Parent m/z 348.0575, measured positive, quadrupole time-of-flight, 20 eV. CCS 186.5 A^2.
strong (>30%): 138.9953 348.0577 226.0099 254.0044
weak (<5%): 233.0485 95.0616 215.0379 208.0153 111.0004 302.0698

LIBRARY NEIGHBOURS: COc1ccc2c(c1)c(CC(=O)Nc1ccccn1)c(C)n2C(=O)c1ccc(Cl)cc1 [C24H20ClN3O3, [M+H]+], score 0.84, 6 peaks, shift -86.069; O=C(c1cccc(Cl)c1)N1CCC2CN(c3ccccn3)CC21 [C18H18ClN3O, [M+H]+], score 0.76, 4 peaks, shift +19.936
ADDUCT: [M+H]+
NEUTRAL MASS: 347.0495
CANDIDATE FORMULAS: C16H14ClN3O2S (+2.0 ppm), C9H11ClFN9OS (+6.5 ppm), C10H16Cl2F5NO2 (+6.9 ppm); 108 CHNOPSFCl formulas within 10 ppm
FORMULA: C16H14ClN3O2S
SMILES: O=C(Nc1cccnc1)C1CSCN1C(=O)c1ccc(Cl)cc1
